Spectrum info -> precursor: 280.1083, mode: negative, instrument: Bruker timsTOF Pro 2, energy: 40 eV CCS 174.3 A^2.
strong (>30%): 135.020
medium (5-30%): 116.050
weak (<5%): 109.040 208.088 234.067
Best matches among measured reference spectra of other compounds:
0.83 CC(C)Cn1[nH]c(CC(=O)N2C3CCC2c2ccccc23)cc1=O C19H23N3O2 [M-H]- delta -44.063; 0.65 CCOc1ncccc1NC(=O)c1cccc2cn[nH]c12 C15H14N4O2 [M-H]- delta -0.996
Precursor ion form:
[M-H]-
Q: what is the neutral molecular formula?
C16H15N3O2
If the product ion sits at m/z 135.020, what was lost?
C10H11N
Tentative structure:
CCn1c(C(=O)Nc2cnccc2O)cc2ccccc21
Give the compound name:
1-ethyl-N-(4-hydroxypyridin-3-yl)-1H-indole-2-carboxamide
